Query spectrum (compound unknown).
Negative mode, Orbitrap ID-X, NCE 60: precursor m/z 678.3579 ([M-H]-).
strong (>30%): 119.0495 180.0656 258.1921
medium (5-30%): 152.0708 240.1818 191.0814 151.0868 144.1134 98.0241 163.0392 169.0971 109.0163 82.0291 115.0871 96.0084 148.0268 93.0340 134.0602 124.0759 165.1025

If [M-H]- is correct, the neutral compound is 678.3579 + 1.0073 = 679.3652 Da.
Candidates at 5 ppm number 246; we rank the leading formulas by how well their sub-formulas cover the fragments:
C28H51F2N9O6S +0.1 ppm, 100%
C30H49N9O9 -0.2 ppm, 100%
C34H49F4N7OS -0.5 ppm, 100%
C33H52Cl2FN9O -0.6 ppm, 100%
Rather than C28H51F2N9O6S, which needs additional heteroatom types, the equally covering C30H49N9O9 is selected (-0.2 ppm, RDBE 11).
Diagnostic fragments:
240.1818 C11H22N5O-, loss of C19H26N4O8
115.0871 C5H11N2O-, loss of C25H37N7O8
98.0241 C4H4NO2-, loss of C26H44N8O7
96.0084 C4H2NO2-, loss of C26H46N8O7
93.0340 C6H5O-, loss of C24H43N9O8
Compound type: Carboxylic acids and derivatives / Amino acids, peptides, and analogues
Answer: Thymopentin; C30H49N9O9; CC(C)C(NC(=O)C(CC(=O)O)NC(=O)C(CCCCN)NC(=O)C(N)CCCN=C(N)N)C(=O)NC(Cc1ccc(O)cc1)C(=O)O
